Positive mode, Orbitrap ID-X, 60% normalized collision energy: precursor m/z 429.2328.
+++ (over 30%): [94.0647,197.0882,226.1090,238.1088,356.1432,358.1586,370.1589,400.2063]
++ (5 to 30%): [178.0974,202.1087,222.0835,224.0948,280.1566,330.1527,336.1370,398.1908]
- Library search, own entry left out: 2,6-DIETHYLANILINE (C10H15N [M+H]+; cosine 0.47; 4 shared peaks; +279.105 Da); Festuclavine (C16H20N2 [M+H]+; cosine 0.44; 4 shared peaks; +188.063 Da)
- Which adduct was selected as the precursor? [M+H]+
- Which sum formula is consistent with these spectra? C21H26F2N8
- Which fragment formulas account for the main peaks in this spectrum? 400.2063 C20H24F2N7+; 370.1589 C18H18F2N7+; 358.1586 C17H18F2N7+; 356.1432 C17H16F2N7+; 238.1088 C13H12N5+
- What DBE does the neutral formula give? 12
- Predicted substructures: secondary amine, pyridine, pyrrolidine, pyrazole, pyrimidine
- Deduced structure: c1nn(C(C)C)c2cc(Nc3cc(C4CCNC4)nc(N4CCC(F)(F)C4)n3)ncc12
